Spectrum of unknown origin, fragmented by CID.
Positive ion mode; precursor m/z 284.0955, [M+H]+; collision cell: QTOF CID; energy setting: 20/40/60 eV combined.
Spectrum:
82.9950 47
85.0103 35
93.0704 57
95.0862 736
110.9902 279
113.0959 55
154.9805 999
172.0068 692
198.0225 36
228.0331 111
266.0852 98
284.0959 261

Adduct [M+H]+ -> M = 284.0955 - 1.0073 = 283.0882 Da
Candidates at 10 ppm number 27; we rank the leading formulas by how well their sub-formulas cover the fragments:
C13H17NO4S +1.4 ppm, 74%
C7H18N5O3PS +5.0 ppm, 67%
C8H18ClN5O2S +4.4 ppm, 36%
C11H19F2NOS2 +2.2 ppm, 33%
Chosen: C13H17NO4S. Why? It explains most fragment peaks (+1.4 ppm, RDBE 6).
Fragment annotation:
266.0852 C13H16NO3S+, loss of water (H2O)
228.0331 C9H10NO4S+, loss of C4H8
172.0068 C6H6NO3S+, loss of C7H12O
154.9805 C6H3O3S+, loss of C7H15NO
113.0959 C7H13O+, loss of C6H5NO3S
110.9902 C5H3OS+, loss of C8H15NO3
95.0862 C7H11+, loss of C6H7NO4S
93.0704 C7H9+, loss of C6H9NO4S
82.9950 C4H3S+, loss of C9H15NO4
Proposed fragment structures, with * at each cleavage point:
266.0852 *C(=O)c1ccc(C(=O)NC2CCOC(CC)C2)s1
228.0331 *OCCC(*)NC(=O)c1ccc(C(=O)O)s1
172.0068 *NC(=O)c1ccc(C(=O)O)s1
154.9805 *C(=O)c1ccc(C(=O)O)s1
Matched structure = 5-[(2-ethyloxan-4-yl)carbamoyl]thiophene-2-carboxylic acid, C13H17NO4S, CCC1CC(NC(=O)c2ccc(C(=O)O)s2)CCO1
